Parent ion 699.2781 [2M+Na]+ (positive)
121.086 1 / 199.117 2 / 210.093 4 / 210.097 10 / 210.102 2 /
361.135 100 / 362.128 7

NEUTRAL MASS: 338.1442
FORMULA: C17H20F2N2O3
RDBE: 8
SMILES: COC1CCN(C(=O)C2CC(=O)N(c3ccc(F)cc3F)C2)CC1
NAME: 1-(2,4-difluorophenyl)-4-(4-methoxypiperidine-1-carbonyl)pyrrolidin-2-one
INSTRUMENT: Bruker timsTOF Pro 2
COLLISION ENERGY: 60 eV
CCS: 258.3
